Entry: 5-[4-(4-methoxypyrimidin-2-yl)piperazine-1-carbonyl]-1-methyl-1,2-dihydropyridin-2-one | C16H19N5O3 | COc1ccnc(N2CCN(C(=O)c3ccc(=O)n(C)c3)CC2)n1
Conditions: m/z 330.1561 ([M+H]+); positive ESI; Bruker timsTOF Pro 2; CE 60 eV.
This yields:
# mz,Height
79.0183,4
80.0499,11
95.0132,62
108.0451,41
109.0289,2
136.0401,100
Ion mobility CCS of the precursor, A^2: 178.3
